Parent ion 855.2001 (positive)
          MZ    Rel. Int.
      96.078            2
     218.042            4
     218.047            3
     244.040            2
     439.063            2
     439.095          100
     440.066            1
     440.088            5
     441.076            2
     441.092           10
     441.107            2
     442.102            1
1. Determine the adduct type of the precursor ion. [2M+Na]+
2. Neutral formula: C20H20N2O6S
3. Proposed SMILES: CC(=O)Nc1sc2c(c1C(=O)OCC(=O)Nc1ccc3c(c1)OCO3)CCCC2
4. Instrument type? Bruker timsTOF Pro 2
5. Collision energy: 40 eV
6. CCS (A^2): 277.8
